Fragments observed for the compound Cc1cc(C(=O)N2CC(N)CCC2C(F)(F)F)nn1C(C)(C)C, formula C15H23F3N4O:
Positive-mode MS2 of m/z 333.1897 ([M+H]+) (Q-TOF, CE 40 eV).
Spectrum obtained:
109.0398	100
152.0686	40
260.1017	5
126.0662	3
Collision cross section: 176.0
